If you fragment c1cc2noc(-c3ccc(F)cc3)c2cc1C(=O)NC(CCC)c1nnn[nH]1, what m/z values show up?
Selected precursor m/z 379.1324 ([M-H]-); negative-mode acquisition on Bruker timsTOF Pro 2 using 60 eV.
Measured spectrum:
strong (>30%): 171.025 211.044
medium (5-30%): 212.052 237.047 183.050
weak (<5%): 143.030 251.060 184.056 199.042 164.050 185.040
CCS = 197.3
